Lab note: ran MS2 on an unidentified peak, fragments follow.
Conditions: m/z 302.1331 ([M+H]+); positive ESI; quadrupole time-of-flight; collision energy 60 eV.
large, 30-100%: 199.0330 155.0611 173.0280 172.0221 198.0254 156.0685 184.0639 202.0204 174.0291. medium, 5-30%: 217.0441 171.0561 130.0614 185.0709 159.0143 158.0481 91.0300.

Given [M+H]+, one obtains M = 302.1331 - 1.0073 = 301.1258 Da.
Candidate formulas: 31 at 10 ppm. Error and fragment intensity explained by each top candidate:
C10H18F3N3O4 +2.9 ppm, 51%
C16H19N3OS +3.1 ppm, 80%
C8H23N5O3S2 +5.3 ppm, 76%
C9H16FN9S +8.2 ppm, 56%
C13H15N7O2 -9.6 ppm, 45%
Formula C16H19N3OS matches the most product ion signal (+3.1 ppm, 9 rings plus double bonds).
Product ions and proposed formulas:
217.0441 C11H9N2OS+, loss of C5H11N
202.0204 C10H6N2OS+, loss of C6H14N
199.0330 C11H7N2S+, loss of C5H13NO
198.0254 C11H6N2S+, loss of C5H14NO
185.0709 C11H9N2O+, loss of C5H11NS
173.0280 C10H7NS+, loss of C6H13N2O
172.0221 C10H6NS+, loss of C6H14N2O
171.0561 C10H7N2O+, loss of C6H13NS
159.0143 C9H5NS+, loss of C7H15N2O
Give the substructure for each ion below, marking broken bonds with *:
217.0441 *C(=O)Nc1cccnc1-c1ccc(C)s1
202.0204 *C(=O)Nc1cccnc1-c1ccc(*)s1
173.0280 *c1cccnc1-c1ccc(C)s1
172.0221 *c1cccnc1-c1ccc(C)s1
Conclusion: 3-cyclopropyl-3-ethyl-1-[2-(5-methylthiophen-2-yl)pyridin-3-yl]urea, C16H19N3OS, CCN(C(=O)Nc1cccnc1-c1ccc(C)s1)C1CC1.
